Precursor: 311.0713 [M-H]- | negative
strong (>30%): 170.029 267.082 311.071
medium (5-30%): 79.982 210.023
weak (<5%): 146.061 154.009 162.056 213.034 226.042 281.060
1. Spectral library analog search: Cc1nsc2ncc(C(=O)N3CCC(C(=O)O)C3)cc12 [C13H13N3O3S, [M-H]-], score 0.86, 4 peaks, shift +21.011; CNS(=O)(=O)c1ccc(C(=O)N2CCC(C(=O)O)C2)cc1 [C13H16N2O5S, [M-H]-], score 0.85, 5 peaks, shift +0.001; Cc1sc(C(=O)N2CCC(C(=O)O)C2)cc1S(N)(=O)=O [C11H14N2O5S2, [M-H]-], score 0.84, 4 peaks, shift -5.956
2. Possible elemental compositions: C10H18Cl2F4N2 (+0.8 ppm), C13H16N2O5S (+1.9 ppm), C10H15ClF2N4O3 (-4.8 ppm), C9H16N2O10 (-6.1 ppm); 68 CHNOPSFCl formulas within 10 ppm
3. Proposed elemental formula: C13H16N2O5S
4. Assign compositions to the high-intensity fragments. 267.082 C12H15N2O3S-; 210.023 C9H8NO3S-; 170.029 C7H8NO2S-; 79.982 H2NO2S-
5. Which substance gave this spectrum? 1-(3-methyl-4-sulfamoylbenzoyl)pyrrolidine-3-carboxylic acid
6. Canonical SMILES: OC(=O)C1CCN(C(=O)c2ccc(S(N)(=O)=O)c(C)c2)C1
7. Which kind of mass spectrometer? Bruker timsTOF Pro 2
8. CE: 20/40/60 eV combined
9. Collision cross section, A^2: 168.7
